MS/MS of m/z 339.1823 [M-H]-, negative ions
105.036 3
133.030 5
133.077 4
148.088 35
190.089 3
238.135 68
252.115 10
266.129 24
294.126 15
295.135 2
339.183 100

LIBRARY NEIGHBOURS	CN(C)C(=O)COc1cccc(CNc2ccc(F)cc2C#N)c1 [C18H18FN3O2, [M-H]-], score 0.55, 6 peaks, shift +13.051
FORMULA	C19H24N4O2
NEUTRAL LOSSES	C2H7N (dimethylamine or ethylamine) to 294.126
RDBE	10
SMILES	CN(C)C(=O)COc1ccccc1CNc1ccnc(C2(C)CC2)n1
INSTRUMENT	Bruker timsTOF Pro 2
COLLISION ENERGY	20/40/60 eV combined
CCS	186.7
